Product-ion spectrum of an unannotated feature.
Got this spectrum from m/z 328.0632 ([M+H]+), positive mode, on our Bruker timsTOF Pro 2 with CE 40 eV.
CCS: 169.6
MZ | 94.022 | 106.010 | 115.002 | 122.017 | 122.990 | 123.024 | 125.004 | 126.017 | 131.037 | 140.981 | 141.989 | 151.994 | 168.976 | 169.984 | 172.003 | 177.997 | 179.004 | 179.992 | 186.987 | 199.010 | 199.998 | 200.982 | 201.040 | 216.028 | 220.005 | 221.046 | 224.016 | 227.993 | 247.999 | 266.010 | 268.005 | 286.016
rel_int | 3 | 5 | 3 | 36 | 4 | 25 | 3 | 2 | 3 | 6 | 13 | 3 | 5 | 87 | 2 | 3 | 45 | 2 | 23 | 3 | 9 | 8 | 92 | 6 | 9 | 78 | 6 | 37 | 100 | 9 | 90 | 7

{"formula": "C12H13F4NO3S", "name": "2-fluoro-5-(propane-2-sulfonyl)-N-(2,2,2-trifluoroethyl)benzamide", "smiles": "CC(C)S(=O)(=O)c1ccc(F)c(C(=O)NCC(F)(F)F)c1"}
